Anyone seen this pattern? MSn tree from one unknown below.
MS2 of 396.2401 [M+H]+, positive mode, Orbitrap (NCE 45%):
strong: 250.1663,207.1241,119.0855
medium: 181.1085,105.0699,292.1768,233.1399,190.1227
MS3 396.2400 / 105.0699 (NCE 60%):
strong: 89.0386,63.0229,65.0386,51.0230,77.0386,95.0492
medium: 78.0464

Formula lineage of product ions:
C22H30N5O2+, minus C14H21N5O2 gives C8H9+
Formula	C22H29N5O2
Smiles	CCc1cccc(CC(=O)N2CCN(c3cc(N4CCOCC4)ncn3)CC2)c1
